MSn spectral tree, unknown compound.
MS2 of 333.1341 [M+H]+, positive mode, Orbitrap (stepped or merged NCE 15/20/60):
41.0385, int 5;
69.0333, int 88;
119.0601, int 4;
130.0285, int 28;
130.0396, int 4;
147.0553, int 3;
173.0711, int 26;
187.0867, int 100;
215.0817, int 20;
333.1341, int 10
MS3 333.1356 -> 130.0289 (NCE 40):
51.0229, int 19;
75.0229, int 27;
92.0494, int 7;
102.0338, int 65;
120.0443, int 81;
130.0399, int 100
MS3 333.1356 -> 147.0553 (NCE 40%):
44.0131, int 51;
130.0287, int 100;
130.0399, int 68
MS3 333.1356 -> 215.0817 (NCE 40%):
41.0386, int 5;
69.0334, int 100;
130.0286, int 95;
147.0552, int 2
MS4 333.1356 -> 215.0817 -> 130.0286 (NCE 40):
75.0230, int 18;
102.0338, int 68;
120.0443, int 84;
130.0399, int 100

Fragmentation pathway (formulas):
C19H17N4O2+ -(C11H13N3O)-> C8H4NO+
C19H17N4O2+ -(C11H10N2O)-> C8H7N2O+
C19H17N4O2+ -(C7H6N2)-> C12H11N2O2+ -(C4H7NO)-> C8H4NO+
Q: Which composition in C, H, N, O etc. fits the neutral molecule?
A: C19H16N4O2
Q: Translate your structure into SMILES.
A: CC(Cc1nc(-c2ccccc2)no1)NC(=O)c1cccc(C#N)c1
